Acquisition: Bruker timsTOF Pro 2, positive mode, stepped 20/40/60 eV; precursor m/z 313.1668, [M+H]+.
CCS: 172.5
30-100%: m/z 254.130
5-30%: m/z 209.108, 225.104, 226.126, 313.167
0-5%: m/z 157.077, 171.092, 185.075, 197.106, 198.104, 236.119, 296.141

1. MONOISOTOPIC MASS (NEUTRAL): 312.1586
2. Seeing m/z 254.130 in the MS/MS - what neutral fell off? C2H5NO
3. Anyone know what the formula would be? C17H20N4O2
4. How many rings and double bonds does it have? 10
5. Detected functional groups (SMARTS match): amide; benzene ring; piperidine; pyrazole
6. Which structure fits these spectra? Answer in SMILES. CC(=O)N1CCCC(c2nn(-c3ccccc3)cc2C(N)=O)C1
7. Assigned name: 3-(1-acetylpiperidin-3-yl)-1-phenyl-1H-pyrazole-4-carboxamide
